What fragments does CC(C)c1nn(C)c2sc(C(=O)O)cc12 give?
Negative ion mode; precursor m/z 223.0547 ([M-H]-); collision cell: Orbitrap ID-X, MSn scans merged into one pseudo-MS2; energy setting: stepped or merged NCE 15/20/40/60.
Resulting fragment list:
49.0082 : 4% | 50.0034 : 3% | 80.9803 : 2% | 94.9834 : 14% | 121.0117 : 3% | 148.0099 : 15% | 149.0177 : 9% | 163.0333 : 38% | 164.0411 : 27% | 179.0644 : 100%
